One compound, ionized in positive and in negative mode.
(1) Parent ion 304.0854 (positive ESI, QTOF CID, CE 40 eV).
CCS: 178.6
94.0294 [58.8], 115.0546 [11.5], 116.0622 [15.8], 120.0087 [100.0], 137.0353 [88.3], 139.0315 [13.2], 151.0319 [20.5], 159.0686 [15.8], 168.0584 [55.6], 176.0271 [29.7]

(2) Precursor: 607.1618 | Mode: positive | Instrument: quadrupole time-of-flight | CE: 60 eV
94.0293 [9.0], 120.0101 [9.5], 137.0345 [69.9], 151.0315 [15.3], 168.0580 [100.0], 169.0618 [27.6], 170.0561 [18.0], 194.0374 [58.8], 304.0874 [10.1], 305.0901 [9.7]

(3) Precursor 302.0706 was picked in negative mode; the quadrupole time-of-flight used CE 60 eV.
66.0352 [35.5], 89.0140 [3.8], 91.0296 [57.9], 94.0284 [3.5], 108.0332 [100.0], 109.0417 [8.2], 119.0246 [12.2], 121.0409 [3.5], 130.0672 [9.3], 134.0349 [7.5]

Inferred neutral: 303.0781 from 304.0854 as [M+H]+; 303.0773 from 607.1618 as [2M+H]+; 303.0779 from 302.0706 as [M-H]-
- What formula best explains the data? C15H14ClN3O2
- Assigned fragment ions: from the [M+H]+ precursor, 176.0271 C10H7ClN+; 168.0584 C9H11ClN+; 137.0353 C6H5N2O2+; 120.0087 C6H2NO2+; 94.0294 C5H4NO+
- Tentative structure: NC(=O)c1c[nH]c(C(=O)N2CCc3c(Cl)cccc3C2)c1
